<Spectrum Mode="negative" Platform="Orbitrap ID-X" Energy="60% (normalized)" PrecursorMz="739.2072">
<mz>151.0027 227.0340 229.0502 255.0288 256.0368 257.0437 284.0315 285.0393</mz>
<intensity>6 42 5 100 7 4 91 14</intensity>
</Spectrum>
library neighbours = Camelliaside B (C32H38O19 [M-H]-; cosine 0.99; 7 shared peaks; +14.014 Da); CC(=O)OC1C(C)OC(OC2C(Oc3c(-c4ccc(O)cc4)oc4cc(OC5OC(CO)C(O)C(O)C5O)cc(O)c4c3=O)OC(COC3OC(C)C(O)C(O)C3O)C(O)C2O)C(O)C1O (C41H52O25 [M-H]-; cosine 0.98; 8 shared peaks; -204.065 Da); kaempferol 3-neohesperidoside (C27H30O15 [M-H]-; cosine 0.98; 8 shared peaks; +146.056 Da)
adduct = [M-H]-
formula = C33H40O19
fragments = 285.0393 C15H9O6-, 284.0315 C15H8O6-, 257.0437 C14H9O5-, 256.0368 C14H8O5-, 255.0288 C14H7O5-, 151.0027 C7H3O4-
class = Flavonoid glycosides
np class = Shikimates and Phenylpropanoids > Flavonoids > Flavonols
groups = phenol, alcohol, glycoside, benzene ring
smiles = CC1OC(OCC2OC(Oc3c(-c4ccc(O)cc4)oc4cc(O)cc(O)c4c3=O)C(OC3OC(C)C(O)C(O)C3O)C(O)C2O)C(O)C(O)C1O
name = Clitorin
